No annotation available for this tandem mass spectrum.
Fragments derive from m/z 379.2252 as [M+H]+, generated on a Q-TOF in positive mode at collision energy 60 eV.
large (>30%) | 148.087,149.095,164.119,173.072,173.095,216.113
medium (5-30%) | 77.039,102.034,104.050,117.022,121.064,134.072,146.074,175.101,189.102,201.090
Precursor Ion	C21H27N6O+
Fragments	216.113 C12H14N3O+, 173.072 C10H9N2O+, 164.119 C9H14N3+, 148.087 C8H10N3+, 134.072 C7H8N3+, 104.050 C7H6N+, 102.034 C7H4N+, 77.039 C6H5+
Formula	C21H26N6O
Rdbe	12
Smiles	N1(c2nccc(C(C)C)n2)CCN(c2nc3ccc(OC)cc3nc2C)CC1
